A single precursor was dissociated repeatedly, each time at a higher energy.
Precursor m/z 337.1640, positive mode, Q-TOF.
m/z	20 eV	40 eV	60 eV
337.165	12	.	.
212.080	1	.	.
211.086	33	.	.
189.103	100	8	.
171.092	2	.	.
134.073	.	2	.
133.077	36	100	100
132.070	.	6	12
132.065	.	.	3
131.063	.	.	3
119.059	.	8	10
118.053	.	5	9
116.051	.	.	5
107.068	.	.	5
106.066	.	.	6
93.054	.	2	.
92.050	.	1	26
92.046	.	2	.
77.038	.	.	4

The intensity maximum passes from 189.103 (C11H13N2O+) at low energy to 133.077 (C8H9N2+) at high energy.
- Precursor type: [M+Na]+
- Exercise: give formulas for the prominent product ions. 211.086 C13H11N2O+; 189.103 C11H13N2O+; 133.077 C8H9N2+; 132.070 C8H8N2+; 92.050 C6H6N+
- Write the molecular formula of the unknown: C17H22N4O2
- SMILES: CCCCc1nc(CN2CC(C)C(=O)Nc3ccccc32)no1
